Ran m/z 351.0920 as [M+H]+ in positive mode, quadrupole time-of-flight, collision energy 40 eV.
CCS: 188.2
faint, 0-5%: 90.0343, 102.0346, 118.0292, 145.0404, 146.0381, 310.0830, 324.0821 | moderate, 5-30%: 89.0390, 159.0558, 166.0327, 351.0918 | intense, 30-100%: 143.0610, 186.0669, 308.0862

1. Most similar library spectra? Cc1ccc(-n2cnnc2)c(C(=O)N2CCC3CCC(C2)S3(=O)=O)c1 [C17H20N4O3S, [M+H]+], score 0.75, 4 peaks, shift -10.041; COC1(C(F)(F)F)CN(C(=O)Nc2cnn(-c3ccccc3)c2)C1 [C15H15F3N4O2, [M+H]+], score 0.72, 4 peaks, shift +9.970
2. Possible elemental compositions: C18H14N4O2S (+2.8 ppm), C10H18N6O4S2 (+4.7 ppm), C11H23FO7S2 (-6.3 ppm), C12H16ClF5N2O2 (+7.6 ppm); 117 CHNOPSFCl formulas within 10 ppm
3. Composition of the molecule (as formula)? C18H14N4O2S
4. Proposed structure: Cc1nc(Oc2ccc(-c3nnco3)cc2)c2c3c(sc2n1)CCC3
